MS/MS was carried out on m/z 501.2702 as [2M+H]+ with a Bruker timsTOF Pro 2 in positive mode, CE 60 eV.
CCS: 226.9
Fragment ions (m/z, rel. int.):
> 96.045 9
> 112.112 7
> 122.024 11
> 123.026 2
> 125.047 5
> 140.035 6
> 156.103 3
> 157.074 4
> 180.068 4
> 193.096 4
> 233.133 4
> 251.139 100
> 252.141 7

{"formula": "C13H18N2O3", "smiles": "CC1COC(C)(C)CN1C(=O)c1cc[nH]c(=O)c1"}
